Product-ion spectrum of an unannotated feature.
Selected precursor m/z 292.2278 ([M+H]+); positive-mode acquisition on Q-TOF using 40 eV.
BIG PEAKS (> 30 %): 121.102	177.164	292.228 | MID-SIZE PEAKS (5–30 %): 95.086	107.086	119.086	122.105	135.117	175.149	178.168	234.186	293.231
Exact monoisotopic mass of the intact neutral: 291.2198
Looking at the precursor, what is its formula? C18H30NO2+
List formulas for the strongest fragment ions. 234.186 C15H24NO+, 177.164 C13H21+, 175.149 C13H19+, 135.117 C10H15+, 121.102 C9H13+
What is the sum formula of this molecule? C18H29NO2
Rings/DBs: 5
Key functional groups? amide; alcohol
Q: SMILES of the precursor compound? CC12CC3(C)CC(C)(C1)CC(C(=O)N1CC(CO)C1)(C2)C3
